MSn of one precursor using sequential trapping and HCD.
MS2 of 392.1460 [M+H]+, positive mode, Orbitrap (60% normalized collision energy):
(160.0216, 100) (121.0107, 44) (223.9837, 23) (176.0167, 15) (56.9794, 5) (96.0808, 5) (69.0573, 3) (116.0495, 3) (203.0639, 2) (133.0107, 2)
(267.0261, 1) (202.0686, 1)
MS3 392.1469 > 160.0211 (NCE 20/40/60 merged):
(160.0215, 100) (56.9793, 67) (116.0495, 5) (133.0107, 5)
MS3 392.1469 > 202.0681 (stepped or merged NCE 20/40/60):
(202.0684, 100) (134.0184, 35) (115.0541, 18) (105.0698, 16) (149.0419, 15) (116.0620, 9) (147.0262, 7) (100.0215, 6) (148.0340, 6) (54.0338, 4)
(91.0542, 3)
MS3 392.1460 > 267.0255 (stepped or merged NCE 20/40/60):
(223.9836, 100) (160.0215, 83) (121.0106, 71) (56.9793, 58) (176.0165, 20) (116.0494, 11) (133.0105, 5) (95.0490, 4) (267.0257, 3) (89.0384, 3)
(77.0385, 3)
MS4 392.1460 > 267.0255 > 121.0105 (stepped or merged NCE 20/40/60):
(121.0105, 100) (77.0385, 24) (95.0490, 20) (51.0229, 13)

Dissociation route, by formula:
C19H26N3O2S2+ -(C8H15N)-> C11H11N2O2S2+
Neutral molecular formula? C19H25N3O2S2
Molecular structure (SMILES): O=S(=O)(c1cnc(-c2ccccc2)s1)N1CCCC(N2CCCC2)CC1
